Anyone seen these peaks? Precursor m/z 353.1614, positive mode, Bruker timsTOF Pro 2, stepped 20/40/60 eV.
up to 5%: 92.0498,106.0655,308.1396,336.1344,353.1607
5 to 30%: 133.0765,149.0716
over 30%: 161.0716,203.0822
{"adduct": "[M+H]+", "neutral_mass": "352.1535", "formula": "C19H20N4O3", "smiles": "C(NC(=O)CCn1c(=O)n(C)c2ccccc21)(C(N)=O)c1ccccc1"}
